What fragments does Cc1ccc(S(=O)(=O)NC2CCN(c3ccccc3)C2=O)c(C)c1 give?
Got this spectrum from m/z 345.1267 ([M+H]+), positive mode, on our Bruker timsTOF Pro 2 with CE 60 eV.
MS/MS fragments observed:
Peak	mass/charge	Rel. Int. [%]	assignment
1	77.0398	60	C6H5+
2	79.0555	50	C6H7+
3	91.0555	37	C7H7+
4	103.0554	53	C8H7+
5	105.0709	100	C8H9+
6	106.0678	24
7	130.0658	6	C9H8N+
